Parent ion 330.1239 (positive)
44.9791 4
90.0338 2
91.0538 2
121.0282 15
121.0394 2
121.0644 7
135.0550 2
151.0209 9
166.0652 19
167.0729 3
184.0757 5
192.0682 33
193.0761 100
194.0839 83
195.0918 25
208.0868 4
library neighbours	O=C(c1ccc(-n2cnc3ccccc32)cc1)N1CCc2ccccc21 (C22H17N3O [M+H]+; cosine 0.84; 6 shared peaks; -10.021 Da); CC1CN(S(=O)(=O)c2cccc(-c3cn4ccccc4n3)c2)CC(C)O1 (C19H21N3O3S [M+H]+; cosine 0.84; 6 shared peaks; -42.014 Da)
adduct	[M+H]+
neutral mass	329.1164
candidate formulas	C20H15N3O2 (+0.6 ppm), C12H16F5N3O2 (+1.1 ppm), C15H18F3N3S (-2.2 ppm); 30 CHNOPSFCl formulas within 5 ppm
formula	C20H15N3O2
name	N'-(acridin-9-yl)-4-hydroxybenzohydrazide
smiles	O=C(NNc1c2ccccc2nc2ccccc12)c1ccc(O)cc1
instrument	Orbitrap ID-X
collision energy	NCE 60%
